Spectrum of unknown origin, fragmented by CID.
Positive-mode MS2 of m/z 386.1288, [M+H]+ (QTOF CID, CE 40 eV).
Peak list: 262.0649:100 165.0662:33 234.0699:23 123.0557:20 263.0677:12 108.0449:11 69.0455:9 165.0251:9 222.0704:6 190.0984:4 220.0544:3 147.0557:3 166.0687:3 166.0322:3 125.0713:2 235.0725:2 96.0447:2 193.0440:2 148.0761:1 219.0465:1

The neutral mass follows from [M+H]+ as 386.1288 - 1.0073 = 385.1215 Da.
Of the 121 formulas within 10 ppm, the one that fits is C18H19N5O3S (+1.7 ppm, RDBE 12).
Major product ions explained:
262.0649 C12H12N3O2S+, loss of C6H8N2O
234.0699 C11H12N3OS+, loss of C7H8N2O2
222.0704 C10H12N3OS+, loss of C8H8N2O2
190.0984 C10H12N3O+, loss of C8H8N2O2S
165.0662 C8H9N2O2+, loss of C10H11N3OS
123.0557 C6H7N2O+, loss of C12H13N3O2S
108.0449 C6H6NO+, loss of C12H14N4O2S
Structural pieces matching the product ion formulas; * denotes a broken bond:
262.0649 *C(=O)CSc1nnc(C)n1-c1ccc(OC)cc1
234.0699 *CSc1nnc(C)n1-c1ccc(OC)cc1
222.0704 *Sc1nnc(C)n1-c1ccc(OC)cc1
190.0984 *c1nnc(C)n1-c1ccc(OC)cc1
Structure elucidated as n1nc(C)n(-c2ccc(OC)cc2)c1SCC(=O)NCc1ncccc1O; its formula is C18H19N5O3S.
